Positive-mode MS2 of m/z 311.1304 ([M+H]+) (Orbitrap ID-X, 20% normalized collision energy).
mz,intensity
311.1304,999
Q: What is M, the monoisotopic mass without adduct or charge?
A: 310.1230
Q: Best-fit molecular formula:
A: C17H15FN4O
